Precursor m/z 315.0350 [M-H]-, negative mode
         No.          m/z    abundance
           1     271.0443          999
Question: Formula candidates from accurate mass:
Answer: C11H7F3N4O4 (+1.1 ppm), C13H11ClF2N2O3 (-1.1 ppm), C16H10ClFN2O2 (+2.5 ppm), C12H3F3N8 (-3.2 ppm), C7H14F5N2O2PS (-3.5 ppm); 38 CHNOPSFCl formulas within 5 ppm
Question: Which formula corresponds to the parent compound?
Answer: C16H10ClFN2O2
Question: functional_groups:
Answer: carboxylic acid; aniline nitrogen; benzene ring; pyridine; aryl fluoride; aryl chloride
Question: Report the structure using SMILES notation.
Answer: O=C(O)c1cc(Nc2ccc(F)cc2)c2cccc(Cl)c2n1
Question: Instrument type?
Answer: Orbitrap ID-X
Question: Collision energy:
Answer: NCE 30%
